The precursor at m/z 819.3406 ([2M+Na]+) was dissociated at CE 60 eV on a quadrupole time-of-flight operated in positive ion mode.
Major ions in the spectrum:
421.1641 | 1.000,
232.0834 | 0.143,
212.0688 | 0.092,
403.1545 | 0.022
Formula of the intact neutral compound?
C24H22N4O2
Identify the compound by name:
N-[2-(1H-1,3-benzodiazol-2-yl)phenyl]-4-(phenylformamido)butanamide
Translate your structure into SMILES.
O=C(CCCNC(=O)c1ccccc1)Nc1ccccc1-c1nc2ccccc2[nH]1
